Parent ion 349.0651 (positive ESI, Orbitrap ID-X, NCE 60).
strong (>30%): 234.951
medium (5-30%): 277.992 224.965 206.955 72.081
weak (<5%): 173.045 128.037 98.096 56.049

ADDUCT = [M+H]+
FRAGMENTS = 277.992 C11H9BrN3O+; 234.951 C9H4BrN2O+; 206.955 C8H4BrN2+; 98.096 C6H12N+; 72.081 C4H10N+
NEUTRAL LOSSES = C4H9N (pyrrolidine) to 277.992
FORMULA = C15H17BrN4O
SMILES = O=C(NCCN1CCCC1)c1cc(Br)c2nccnc2c1
